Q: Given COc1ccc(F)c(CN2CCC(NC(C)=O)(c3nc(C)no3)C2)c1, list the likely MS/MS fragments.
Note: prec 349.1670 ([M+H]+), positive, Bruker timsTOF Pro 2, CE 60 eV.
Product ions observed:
strong (>30%): 83.030 109.045 139.056
medium (5-30%): 91.055 95.030 96.038 124.032
weak (<5%): 89.039
CCS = 181.5
